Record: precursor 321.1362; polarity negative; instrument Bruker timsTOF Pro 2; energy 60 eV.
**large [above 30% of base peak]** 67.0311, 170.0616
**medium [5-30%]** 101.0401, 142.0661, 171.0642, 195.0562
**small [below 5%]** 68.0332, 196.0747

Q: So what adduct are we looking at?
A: [M-H]-
Q: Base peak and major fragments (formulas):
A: 195.0562 C12H7N2O-, 170.0616 C11H8NO-, 142.0661 C10H8N-, 67.0311 C3H3N2-
Q: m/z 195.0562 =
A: C12H7N2O-
Q: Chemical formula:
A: C18H18N4O2
Q: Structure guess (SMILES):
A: CC(Cn1ccnc1)NC(=O)c1ccc(-c2ccccc2)[nH]c1=O
